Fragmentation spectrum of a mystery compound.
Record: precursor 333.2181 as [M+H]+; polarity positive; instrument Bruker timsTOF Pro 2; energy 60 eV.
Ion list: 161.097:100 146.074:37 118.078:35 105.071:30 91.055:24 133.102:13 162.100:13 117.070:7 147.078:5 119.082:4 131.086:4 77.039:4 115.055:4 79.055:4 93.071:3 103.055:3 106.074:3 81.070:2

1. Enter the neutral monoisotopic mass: 332.2100
2. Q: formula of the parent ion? C19H29N2O3+
3. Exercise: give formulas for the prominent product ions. 161.097 C11H13O+, 146.074 C10H10O+, 133.102 C10H13+, 118.078 C9H10+, 117.070 C9H9+
4. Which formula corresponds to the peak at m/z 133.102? C10H13+
5. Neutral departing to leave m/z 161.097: C8H16N2O2
6. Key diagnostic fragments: 77.039 = phenyl
7. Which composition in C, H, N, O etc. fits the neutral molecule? C19H28N2O3
8. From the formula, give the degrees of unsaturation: 7
9. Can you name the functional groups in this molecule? amide, benzene ring
10. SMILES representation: CC1(NC(=O)CNC(=O)c2ccc(C(C)(C)C)cc2)CCOCC1
